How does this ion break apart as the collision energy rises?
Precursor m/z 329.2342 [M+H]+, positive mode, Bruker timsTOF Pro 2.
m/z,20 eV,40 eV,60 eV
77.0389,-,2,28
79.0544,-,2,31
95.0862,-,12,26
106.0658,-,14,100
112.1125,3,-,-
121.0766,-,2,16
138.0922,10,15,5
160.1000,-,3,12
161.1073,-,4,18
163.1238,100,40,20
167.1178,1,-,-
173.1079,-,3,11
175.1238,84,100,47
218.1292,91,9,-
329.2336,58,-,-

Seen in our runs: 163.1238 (C10H15N2+) tops the low-energy scan, 106.0658 (C7H8N+) tops the high-energy scan.
Q: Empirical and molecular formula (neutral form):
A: C19H28N4O
Q: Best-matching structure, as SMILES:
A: Cc1ccc(CNC(=O)N2CC3CCCC3C2)c(N2CCCC2)n1
Q: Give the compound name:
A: N-{[6-methyl-2-(pyrrolidin-1-yl)pyridin-3-yl]methyl}-octahydrocyclopenta[c]pyrrole-2-carboxamide
